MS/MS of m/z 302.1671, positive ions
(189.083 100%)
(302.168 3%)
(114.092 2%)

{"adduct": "[M+H]+", "neutral_mass": "301.1590", "formula": "C17H20FN3O", "groups": "amide; benzene ring; pyrazole; aryl fluoride", "smiles": "CC(NC(=O)C1(C)CCC1)c1ccc(-n2cccn2)c(F)c1", "name": "N-[(1S)-1-[3-fluoro-4-(1H-pyrazol-1-yl)phenyl]ethyl]-1-methylcyclobutane-1-carboxamide", "instrument": "Bruker timsTOF Pro 2", "collision_energy": "20 eV", "ccs": "180.1"}
